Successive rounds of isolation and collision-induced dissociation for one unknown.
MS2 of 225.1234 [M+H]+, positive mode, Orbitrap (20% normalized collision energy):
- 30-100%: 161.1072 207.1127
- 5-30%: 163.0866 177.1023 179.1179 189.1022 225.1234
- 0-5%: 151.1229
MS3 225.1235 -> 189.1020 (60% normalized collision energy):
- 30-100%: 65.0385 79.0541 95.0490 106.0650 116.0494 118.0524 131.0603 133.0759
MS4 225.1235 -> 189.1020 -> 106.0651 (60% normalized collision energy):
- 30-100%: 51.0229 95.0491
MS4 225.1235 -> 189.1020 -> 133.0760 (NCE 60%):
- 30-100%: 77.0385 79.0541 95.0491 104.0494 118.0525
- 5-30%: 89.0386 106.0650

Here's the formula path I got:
C11H17N2O3+ -(H4O2)-> C11H13N2O+ -(C4H5NO)-> C7H8N+
C11H17N2O3+ -(H4O2)-> C11H13N2O+ -(C3H4O)-> C8H9N2+
Formula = C11H16N2O3
Smiles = CCn1cc(C(=O)O)c(C2CCOCC2)n1
Name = 1-ethyl-3-(oxan-4-yl)-1H-pyrazole-4-carboxylic acid
